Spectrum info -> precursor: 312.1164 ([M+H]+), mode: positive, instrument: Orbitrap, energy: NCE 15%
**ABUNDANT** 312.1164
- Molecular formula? C17H17N3OS
